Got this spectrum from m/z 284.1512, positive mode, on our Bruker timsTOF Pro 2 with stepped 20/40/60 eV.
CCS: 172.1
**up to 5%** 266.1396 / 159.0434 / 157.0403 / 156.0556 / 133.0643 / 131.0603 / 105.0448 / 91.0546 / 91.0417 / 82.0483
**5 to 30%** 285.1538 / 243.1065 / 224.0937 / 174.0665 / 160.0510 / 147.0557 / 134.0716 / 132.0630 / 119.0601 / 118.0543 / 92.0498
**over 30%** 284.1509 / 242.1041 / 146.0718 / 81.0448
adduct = [M+H]+
formula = C15H17N5O
smiles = CC(C)n1cc2cc(NC(=O)Cn3cccn3)ccc2n1
name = N-[2-(propan-2-yl)-2H-indazol-5-yl]-2-(1H-pyrazol-1-yl)acetamide
